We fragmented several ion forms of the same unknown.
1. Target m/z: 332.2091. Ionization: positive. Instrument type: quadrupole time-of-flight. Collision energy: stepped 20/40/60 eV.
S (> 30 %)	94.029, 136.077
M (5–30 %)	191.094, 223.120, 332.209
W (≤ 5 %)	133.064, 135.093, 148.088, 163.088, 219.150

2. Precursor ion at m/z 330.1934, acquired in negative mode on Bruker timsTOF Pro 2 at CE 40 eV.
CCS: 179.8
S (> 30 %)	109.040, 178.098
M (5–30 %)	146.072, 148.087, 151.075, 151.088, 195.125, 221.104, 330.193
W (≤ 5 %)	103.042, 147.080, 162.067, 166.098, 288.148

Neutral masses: 331.2018 from 332.2091 as [M+H]+; 331.2007 from 330.1934 as [M-H]-.
Chemical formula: C17H25N5O2. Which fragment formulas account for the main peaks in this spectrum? from the [M-H]- precursor, 221.104 C10H13N4O2-; 195.125 C9H15N4O-; 178.098 C9H12N3O-; 151.088 C8H11N2O-; 109.040 C5H5N2O-. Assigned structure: COCc1n[nH]c(C2CCCCN2C(=O)c2cccn2C(C)C)n1.
